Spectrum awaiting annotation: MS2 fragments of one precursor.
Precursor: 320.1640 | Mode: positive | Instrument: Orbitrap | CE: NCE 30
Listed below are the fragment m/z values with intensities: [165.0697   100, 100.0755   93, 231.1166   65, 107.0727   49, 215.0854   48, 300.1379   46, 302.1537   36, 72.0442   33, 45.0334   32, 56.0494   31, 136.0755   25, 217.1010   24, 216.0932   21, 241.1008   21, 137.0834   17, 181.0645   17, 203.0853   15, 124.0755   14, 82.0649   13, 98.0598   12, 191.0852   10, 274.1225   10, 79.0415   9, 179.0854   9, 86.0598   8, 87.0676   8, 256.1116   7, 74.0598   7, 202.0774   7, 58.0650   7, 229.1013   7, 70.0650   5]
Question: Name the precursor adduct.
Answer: [M+H]+
Question: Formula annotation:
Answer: C21H21NO2
Question: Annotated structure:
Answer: OC1(CC#CCN2CCOCC2)c2ccccc2-c2ccccc21
